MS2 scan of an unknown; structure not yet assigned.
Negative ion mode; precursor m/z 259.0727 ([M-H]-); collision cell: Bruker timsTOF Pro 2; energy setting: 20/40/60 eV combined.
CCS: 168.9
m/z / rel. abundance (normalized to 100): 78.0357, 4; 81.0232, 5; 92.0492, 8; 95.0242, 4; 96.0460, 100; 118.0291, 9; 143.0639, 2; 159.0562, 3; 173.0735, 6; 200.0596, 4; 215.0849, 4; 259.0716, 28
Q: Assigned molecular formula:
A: C13H12N2O4
Q: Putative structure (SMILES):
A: Cc1cc(CC(=O)Nc2cccc(C(=O)O)c2)no1
